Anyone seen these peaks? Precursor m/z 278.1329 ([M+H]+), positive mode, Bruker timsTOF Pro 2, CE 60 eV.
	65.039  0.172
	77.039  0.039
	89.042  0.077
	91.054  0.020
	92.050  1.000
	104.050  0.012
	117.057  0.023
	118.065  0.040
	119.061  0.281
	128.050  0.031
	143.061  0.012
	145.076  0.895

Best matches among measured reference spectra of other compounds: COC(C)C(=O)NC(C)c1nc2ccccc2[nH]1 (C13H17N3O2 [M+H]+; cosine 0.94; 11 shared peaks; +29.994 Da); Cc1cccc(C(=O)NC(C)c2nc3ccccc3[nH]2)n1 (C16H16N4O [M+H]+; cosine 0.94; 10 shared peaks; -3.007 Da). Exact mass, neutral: 277.1249. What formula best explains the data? C14H19N3OS. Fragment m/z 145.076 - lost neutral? C5H11NOS. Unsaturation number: 7. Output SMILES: CCC(SC)C(=O)NC(C)c1nc2ccccc2[nH]1.
